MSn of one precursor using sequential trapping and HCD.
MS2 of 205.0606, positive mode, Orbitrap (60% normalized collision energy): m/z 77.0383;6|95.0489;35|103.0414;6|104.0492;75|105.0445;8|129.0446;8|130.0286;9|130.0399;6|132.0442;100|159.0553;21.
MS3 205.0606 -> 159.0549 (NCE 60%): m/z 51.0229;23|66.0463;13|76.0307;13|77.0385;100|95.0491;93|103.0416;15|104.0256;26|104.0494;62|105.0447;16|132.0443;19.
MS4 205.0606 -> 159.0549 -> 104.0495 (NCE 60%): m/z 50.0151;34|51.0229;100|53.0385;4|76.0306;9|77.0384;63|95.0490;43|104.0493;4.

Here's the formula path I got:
C10H9N2O3+ -(CH2O2)-> C9H7N2O+ -(C2HNO)-> C7H6N+
ADDUCT	[M+H]+
FORMULA	C10H8N2O3
SMILES	O=C(O)Cn1ncc2ccccc2c1=O
